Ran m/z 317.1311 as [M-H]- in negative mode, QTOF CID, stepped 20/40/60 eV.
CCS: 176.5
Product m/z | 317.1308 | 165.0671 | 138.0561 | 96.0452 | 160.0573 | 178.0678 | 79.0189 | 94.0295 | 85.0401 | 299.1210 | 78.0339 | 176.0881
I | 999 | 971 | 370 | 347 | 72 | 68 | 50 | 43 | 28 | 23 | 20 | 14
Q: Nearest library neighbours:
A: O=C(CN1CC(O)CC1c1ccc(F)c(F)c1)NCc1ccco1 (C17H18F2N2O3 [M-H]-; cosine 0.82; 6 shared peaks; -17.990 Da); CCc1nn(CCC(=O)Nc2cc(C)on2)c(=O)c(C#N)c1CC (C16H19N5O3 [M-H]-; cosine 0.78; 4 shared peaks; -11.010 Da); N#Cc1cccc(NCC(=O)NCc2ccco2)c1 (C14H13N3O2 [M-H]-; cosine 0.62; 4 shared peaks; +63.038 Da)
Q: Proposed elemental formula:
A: C17H19FN2O3
Q: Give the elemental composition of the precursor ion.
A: C17H18FN2O3-
Q: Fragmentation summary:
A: 165.0671 C8H9N2O2-, 138.0561 C7H8NO2-, 96.0452 C5H6NO-
Q: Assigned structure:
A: c1ccoc1CNC(=O)CN1CC(O)CC1c1cccc(F)c1
